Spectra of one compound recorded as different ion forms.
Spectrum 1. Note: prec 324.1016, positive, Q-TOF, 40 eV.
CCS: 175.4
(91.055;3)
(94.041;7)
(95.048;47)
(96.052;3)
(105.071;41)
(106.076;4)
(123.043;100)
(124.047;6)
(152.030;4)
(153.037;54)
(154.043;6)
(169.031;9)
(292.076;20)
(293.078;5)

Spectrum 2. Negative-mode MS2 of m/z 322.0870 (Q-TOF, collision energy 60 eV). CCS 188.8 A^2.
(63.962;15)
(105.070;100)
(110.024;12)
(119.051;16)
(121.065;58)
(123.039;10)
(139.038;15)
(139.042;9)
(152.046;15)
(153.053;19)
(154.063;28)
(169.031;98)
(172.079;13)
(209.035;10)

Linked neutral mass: 323.0943 from 324.1016 as [M+H]+; 323.0943 from 322.0870 as [M-H]-
Proposed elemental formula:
C14H17N3O4S
Which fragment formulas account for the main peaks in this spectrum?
from the [M+H]+ precursor, 292.076 C13H14N3O3S+; 169.031 C8H9O2S+; 153.037 C8H9OS+; 105.071 C8H9+; 94.041 C4H4N3+
Identified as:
methyl 5-(3,4-dimethylbenzenesulfonamido)-1-methyl-1H-pyrazole-3-carboxylate
Candidate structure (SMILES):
COC(=O)c1cc(NS(=O)(=O)c2ccc(C)c(C)c2)n(C)n1
